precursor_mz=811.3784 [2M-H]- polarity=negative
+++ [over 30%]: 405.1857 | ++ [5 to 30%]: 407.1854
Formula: C21H30N2O4S
Instrument: Bruker timsTOF Pro 2
Collision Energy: 40 eV
Ccs: 279.3
